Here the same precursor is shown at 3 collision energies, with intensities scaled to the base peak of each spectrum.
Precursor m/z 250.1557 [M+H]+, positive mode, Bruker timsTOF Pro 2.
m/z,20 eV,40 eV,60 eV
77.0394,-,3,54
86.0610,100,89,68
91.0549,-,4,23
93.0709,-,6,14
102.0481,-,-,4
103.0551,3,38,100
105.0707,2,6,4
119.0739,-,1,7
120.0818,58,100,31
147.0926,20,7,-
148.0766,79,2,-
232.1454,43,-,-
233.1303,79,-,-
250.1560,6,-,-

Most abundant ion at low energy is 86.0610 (C4H8NO+); at high energy it is 103.0551 (C8H7+).
MS2 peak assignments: 233.1303 C13H17N2O2+, 232.1454 C13H18N3O+, 148.0766 C9H10NO+, 147.0926 C9H11N2+, 120.0818 C8H10N+, 103.0551 C8H7+, 93.0709 C7H9+, 91.0549 C7H7+
Give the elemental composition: C13H19N3O2
Which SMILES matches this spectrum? NC(CNC(=O)C1COCCN1)c1ccccc1
